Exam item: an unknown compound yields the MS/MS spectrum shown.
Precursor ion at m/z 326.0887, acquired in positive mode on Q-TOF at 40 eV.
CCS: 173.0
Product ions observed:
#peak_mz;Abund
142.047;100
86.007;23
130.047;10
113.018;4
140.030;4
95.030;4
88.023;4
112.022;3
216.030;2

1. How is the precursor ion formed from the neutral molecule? [M+H]+
2. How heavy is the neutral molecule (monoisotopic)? 325.0809
3. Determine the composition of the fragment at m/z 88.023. C3H6NS+
4. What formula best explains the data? C13H13F2N5OS
5. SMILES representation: C1(n2nnnc2CSCC(=O)Nc2ccc(F)cc2F)CC1
